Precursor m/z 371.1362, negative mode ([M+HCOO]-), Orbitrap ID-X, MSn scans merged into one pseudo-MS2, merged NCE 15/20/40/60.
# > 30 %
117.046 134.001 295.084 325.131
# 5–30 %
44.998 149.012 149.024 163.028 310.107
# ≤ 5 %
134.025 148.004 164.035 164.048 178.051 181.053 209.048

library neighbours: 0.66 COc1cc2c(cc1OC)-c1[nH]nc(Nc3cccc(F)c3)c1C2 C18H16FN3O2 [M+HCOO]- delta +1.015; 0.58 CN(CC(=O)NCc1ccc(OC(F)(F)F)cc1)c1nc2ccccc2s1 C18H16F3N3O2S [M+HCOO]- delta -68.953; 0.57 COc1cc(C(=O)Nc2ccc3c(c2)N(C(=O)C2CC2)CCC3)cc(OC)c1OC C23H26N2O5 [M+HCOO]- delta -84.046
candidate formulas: C17H18N4O3 (+0.3 ppm), C17H26O2S2 (+1.8 ppm), C12H21F3N4OS (-2.5 ppm); 23 CHNOPSFCl formulas within 5 ppm
formula: C17H18N4O3
fragments: 325.131 C17H17N4O3-, 295.084 C15H11N4O3-, 149.024 C8H5O3-
smiles: COc1cc(-c2nnn(-c3ccccc3)c2N)cc(OC)c1OC
